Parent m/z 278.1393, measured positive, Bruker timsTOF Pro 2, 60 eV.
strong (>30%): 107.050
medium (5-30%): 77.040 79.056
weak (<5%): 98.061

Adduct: [M+H]+. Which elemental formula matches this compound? C15H19NO4. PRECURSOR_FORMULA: C15H20NO4+. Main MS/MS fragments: 107.050 C7H7O+; 79.056 C6H7+; 77.040 C6H5+. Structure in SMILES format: CCOc1ccc(CC(=O)N2CCC(C(=O)O)C2)cc1.
